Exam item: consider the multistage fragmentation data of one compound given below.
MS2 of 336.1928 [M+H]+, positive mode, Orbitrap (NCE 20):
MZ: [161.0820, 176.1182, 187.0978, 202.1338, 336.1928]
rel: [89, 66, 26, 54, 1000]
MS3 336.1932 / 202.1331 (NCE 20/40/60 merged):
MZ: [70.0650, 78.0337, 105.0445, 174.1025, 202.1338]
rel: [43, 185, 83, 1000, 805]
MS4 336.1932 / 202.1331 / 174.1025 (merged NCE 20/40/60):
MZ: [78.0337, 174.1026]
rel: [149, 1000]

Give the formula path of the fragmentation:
C18H22N7+, minus C6H6N4 gives C12H16N3+, minus C2H4 gives C10H12N3+
1. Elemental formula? C18H21N7
2. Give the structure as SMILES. c1nc(C2CCC2)cc(N2CCN(c3ncnc4cc[nH]c34)CC2)n1
